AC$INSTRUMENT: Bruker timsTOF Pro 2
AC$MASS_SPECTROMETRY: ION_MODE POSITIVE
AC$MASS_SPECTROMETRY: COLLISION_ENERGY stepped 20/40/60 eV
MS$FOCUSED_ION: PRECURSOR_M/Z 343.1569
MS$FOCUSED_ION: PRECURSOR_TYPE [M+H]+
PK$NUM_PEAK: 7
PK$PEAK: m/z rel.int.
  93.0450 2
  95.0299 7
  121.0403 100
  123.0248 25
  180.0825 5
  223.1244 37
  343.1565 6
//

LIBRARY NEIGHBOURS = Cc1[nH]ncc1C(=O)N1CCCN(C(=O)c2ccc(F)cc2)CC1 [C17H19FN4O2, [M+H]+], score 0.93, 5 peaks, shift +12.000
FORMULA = C18H19FN4O2
SMILES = O=C(Nc1ccncc1)N1CCCN(C(=O)c2ccc(F)cc2)CC1
